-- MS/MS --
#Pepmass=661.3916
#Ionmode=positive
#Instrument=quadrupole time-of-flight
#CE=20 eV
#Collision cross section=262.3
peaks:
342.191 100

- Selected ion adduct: [2M+Na]+
- Provide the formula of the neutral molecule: C16H25N5O2
